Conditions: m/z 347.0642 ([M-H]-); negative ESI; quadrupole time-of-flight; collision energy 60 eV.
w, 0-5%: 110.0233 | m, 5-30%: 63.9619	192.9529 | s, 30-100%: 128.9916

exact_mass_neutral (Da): 348.0711. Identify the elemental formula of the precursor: C14H17ClFN2O3S-. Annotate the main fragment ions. 192.9529 C6H3ClFO2S-; 128.9916 C6H3ClF-; 63.9619 O2S-. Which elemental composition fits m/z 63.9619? O2S-. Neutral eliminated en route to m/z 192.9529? C8H14N2O. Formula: C14H18ClFN2O3S. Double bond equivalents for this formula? 6. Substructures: amide; sulfonamide; benzene ring; aryl fluoride; aryl chloride. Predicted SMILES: O=C(CNS(=O)(=O)c1ccc(F)c(Cl)c1)N1CCCCCC1.
